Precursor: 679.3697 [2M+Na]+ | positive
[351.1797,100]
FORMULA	C18H24N4O2
INSTRUMENT	Bruker timsTOF Pro 2
COLLISION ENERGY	20/40/60 eV combined
CCS	267.0
